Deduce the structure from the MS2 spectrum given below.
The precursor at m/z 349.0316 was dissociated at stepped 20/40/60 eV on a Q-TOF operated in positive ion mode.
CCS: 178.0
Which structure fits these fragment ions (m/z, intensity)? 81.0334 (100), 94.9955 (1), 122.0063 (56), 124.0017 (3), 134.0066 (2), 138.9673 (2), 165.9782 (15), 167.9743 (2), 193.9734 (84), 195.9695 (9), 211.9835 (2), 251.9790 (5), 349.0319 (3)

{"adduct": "[M+H]+", "formula": "C15H12N2O4S2", "groups": "ester; amide; furan; thiophene; thiazole", "smiles": "O=C(COC(=O)c1csc(-c2cccs2)n1)NCc1ccco1", "name": "{[(furan-2-yl)methyl]carbamoyl}methyl 2-(thiophen-2-yl)-1,3-thiazole-4-carboxylate"}
